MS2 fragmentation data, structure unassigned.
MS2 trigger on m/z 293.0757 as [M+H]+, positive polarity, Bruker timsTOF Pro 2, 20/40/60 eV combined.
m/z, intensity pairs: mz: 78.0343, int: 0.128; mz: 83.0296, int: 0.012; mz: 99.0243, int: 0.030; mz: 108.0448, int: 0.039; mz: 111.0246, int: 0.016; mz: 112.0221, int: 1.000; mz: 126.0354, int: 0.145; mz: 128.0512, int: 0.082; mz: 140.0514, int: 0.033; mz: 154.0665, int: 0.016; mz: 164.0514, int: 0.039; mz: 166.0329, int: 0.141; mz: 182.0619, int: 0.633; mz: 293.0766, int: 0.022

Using [M+H]+, the arithmetic 293.0757 - 1.0073 gives 292.0684 Da for M.
Candidates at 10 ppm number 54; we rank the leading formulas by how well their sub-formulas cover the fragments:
C14H13FN2O2S +0.8 ppm, 100%
C7H13FN8S2 -1.5 ppm, 100%
C11H14F2N2O3S -3.1 ppm, 100%
C11H11F3N2O4 +4.6 ppm, 100%
C14H13FN2O2S and C7H13FN8S2 tie on the fragments. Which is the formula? C14H13FN2O2S (+0.8 ppm, RDBE 9).
Peak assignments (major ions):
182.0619 C9H9FNO2+, loss of C5H5NS
128.0512 C6H7FNO+, loss of C8H7NOS
126.0354 C6H5FNO+, loss of C8H9NOS
112.0221 C5H6NS+, loss of C9H8FNO2
78.0343 C5H4N+, loss of C9H10FNO2S
Conclusion: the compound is N(C(=O)CCSc1ccccn1)c1ccc(O)cc1F, formula C14H13FN2O2S.
